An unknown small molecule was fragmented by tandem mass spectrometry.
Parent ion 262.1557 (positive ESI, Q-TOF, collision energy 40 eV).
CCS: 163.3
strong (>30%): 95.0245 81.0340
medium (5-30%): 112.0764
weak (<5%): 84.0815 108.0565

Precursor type [M+H]+; M(neutral) = 262.1557 - 1.0073 = 261.1484 Da.
Tolerance 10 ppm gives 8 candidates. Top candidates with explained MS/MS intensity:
C7H19N9S 0.0 ppm, 96%
C14H19N3O2 +2.7 ppm, 100%
C12H24NO3P -3.7 ppm, 100%
C9H20ClN7 +5.9 ppm, 95%
C7H16FN9O +8.6 ppm, 100%
Coverage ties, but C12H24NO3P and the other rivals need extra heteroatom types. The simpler C14H19N3O2 is right (+2.7 ppm; RDBE 7).
Fragment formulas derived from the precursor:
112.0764 C6H10NO+, loss of C8H10N2O
108.0565 C5H6N3+, loss of C9H14O2
95.0245 C4H3N2O+, loss of C10H17NO
84.0815 C5H10N+, loss of C9H10N2O2
81.0340 C5H5O+, loss of C9H15N3O
Likely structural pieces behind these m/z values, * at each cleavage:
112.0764 *N(C)Cc1ccoc1
95.0245 *C(=O)c1cnn(*)c1
81.0340 *Cc1ccoc1
Final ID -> CC(C)(C)n1cc(C(=O)N(C)Cc2ccoc2)cn1 | C14H19N3O2
